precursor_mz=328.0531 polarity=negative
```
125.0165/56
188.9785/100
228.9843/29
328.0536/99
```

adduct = [M-H]-
formula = C13H16ClN3O3S
groups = sulfonamide, benzene ring, aryl chloride
smiles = Cc1cc(Cl)ccc1S(=O)(=O)Nc1noc(C(C)(C)C)n1
name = N-(5-tert-butyl-1,2,4-oxadiazol-3-yl)-4-chloro-2-methylbenzene-1-sulfonamide
instrument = Bruker timsTOF Pro 2
collision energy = 20/40/60 eV combined
ccs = 173.8
